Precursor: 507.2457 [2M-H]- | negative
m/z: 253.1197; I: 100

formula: C12H18N2O4
fragments: 253.1197 C12H17N2O4-
instrument: Bruker timsTOF Pro 2
collision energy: 20 eV
ccs: 214.2
